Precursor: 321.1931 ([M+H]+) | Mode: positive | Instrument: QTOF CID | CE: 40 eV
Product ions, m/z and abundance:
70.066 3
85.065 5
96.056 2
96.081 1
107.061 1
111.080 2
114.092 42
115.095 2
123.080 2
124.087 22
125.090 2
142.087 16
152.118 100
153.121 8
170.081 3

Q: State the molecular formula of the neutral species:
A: C16H24N4O3
Q: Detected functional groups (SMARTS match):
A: amide, lactam, alcohol, pyrazole
Q: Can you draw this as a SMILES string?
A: CCn1nc(NC(=O)CN2CCCCC(O)C2=O)cc1C1CC1
Q: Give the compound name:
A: N-(5-cyclopropyl-1-ethyl-1H-pyrazol-3-yl)-2-(3-hydroxy-2-oxoazepan-1-yl)acetamide
